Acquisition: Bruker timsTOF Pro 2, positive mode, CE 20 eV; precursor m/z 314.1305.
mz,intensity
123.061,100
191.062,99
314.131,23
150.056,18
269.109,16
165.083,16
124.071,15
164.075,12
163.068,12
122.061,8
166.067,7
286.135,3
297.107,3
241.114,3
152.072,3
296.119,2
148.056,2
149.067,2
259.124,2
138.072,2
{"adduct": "[M+H]+", "candidate_formulas": "C11H22Cl2FN5 (-1.3 ppm), C17H16FN3O2 (+1.8 ppm), C9H17F6N3O2 (+2.3 ppm), C12H16F5N3O (+6.0 ppm); 35 CHNOPSFCl formulas within 10 ppm", "formula": "C17H16FN3O2", "groups": "benzene ring; aryl fluoride", "smiles": "Cc1cc(F)ccc1Cc1noc(-c2noc3c2CCCC3)n1"}
